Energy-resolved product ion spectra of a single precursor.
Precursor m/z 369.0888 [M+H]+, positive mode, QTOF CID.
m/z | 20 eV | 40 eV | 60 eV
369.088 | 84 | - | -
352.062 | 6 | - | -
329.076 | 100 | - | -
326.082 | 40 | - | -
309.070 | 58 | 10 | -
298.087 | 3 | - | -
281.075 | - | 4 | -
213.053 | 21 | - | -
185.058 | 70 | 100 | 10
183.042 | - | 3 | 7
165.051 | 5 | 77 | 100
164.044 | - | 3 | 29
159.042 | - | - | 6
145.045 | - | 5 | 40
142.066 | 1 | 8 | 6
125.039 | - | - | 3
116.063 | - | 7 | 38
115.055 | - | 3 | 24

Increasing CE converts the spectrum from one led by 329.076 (C17H14FN2O2S+) to one led by 165.051 (C10H7F2+).
Q: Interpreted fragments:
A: 329.076 C17H14FN2O2S+; 326.082 C16H15F3NOS+; 309.070 C17H13N2O2S+; 213.053 C11H8F3O+; 185.058 C10H8F3+; 165.051 C10H7F2+; 164.044 C10H6F2+; 145.045 C10H6F+
Q: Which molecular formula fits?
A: C17H15F3N2O2S
Q: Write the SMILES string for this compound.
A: Cc1sc(C(N)=O)cc1NC(=O)C1(c2cccc(C(F)(F)F)c2)CC1
